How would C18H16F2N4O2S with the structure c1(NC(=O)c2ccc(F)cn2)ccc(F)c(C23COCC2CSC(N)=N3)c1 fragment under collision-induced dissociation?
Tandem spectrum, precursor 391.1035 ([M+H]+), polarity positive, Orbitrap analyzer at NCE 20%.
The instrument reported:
| m/z | rel. int. | ion |
|---|---|---|
| 77.0168 | 8 | CH5N2S+ |
| 142.0301 | 12 |  |
| 149.0237 | 3 |  |
| 269.0890 | 12 | C16H11F2N2+ |
| 287.0997 | 31 | C16H13F2N2O+ |
| 297.0839 | 6 | C17H11F2N2O+ |
| 315.0947 | 12 | C17H13F2N2O2+ |
| 319.0713 | 6 | C16H13F2N2OS+ |
| 331.0722 | 3 | C17H13F2N2OS+ |
| 349.0817 | 6 | C17H15F2N2O2S+ |
| 391.1039 | 100 | C18H17F2N4O2S+ |
